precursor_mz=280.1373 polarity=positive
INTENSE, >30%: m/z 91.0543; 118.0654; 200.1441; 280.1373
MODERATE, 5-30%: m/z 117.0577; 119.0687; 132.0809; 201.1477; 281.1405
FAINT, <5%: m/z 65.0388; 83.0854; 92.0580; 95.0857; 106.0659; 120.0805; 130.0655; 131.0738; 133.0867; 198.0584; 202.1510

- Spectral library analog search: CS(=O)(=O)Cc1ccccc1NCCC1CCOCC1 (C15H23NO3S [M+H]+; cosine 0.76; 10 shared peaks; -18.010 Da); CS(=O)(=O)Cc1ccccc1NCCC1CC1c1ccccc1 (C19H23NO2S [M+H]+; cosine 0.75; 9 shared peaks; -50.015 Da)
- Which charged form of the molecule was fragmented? [M+H-CH3OH]+
- Give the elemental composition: C16H25NO3S
- What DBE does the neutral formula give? 5
- Which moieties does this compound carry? sulfone; methoxy; aniline nitrogen; benzene ring
- Structure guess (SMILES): COC(CNc1ccccc1CS(C)(=O)=O)C1CCCC1
- Which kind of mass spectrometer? Bruker timsTOF Pro 2
- Collision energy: stepped 20/40/60 eV
- CCS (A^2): 165.7
